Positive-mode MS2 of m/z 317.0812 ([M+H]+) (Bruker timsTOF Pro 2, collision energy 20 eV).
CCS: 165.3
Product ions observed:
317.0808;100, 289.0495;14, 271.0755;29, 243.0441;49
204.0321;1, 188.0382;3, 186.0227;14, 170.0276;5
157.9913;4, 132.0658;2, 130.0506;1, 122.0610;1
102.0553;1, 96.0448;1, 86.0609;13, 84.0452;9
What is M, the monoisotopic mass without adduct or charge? 316.0729. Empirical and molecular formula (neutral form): C12H16N2O6S. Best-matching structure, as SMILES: CCOc1ccc(S(=O)(=O)N2CCOC(C(=O)O)C2)cn1.
